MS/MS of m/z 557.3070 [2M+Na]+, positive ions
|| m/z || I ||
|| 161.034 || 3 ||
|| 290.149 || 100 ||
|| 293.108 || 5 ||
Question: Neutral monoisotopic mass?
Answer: 267.1583
Question: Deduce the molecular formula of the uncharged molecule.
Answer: C13H21N3O3
Question: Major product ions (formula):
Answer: 290.149 C13H21N3NaO3+; 161.034 C8H5N2O2+
Question: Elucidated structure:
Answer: CCC1(C)CN(C(=O)NCc2ncoc2C)CCO1
Question: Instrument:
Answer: Bruker timsTOF Pro 2
Question: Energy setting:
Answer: 40 eV
Question: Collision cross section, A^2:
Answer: 229.1
